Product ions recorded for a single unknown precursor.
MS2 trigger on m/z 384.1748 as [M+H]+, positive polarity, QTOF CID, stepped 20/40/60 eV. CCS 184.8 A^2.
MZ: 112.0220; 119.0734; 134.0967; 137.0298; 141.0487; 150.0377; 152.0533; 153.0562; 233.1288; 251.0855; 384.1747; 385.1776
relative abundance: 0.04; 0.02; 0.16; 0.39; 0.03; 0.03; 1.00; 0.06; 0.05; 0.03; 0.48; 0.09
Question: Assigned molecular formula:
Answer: C21H25N3O2S
Question: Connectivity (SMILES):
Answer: Cc1csc(C2(NC(=O)C3CC(=O)N(c4cccc(C)c4C)C3)CCC2)n1
